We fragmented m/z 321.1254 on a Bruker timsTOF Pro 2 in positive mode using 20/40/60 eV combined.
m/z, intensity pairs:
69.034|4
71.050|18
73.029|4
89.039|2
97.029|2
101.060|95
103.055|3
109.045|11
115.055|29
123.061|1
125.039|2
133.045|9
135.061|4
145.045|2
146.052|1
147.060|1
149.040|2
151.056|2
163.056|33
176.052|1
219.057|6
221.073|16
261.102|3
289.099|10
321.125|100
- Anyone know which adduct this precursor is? [M+H]+
- what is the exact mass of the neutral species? 320.1172
- Parent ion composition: C16H18FN2O4+
- Annotated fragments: 115.055 C9H7+; 101.060 C5H9O2+; 71.050 C4H7O+
- Determine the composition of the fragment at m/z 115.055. C9H7+
- Substructure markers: 109.045 = fluorobenzyl
- Which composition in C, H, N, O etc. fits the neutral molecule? C16H17FN2O4
- Unsaturation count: 9
- What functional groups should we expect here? methoxy, benzene ring, aryl fluoride
- Enter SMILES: COC1(c2nnc(C3(Oc4ccccc4F)CC3)o2)CCOC1
- Proposed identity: 2-[1-(2-fluorophenoxy)cyclopropyl]-5-(3-methoxyoxolan-3-yl)-1,3,4-oxadiazole
